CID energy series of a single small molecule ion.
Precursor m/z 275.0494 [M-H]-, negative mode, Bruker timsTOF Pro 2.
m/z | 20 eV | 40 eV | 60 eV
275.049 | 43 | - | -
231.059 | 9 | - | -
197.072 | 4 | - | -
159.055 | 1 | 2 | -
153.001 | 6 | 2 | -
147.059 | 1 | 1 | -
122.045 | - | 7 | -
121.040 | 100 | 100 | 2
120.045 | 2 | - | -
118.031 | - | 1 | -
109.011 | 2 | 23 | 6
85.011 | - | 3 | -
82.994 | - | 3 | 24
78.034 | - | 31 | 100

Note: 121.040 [C6H5N2O-] is the top peak at low CE, replaced by 78.034 [C5H4N-] once the energy is high.
FORMULA: C13H12N2O3S
SMILES: c1ccc(C(CC(=O)O)NC(=O)c2cccnc2)s1
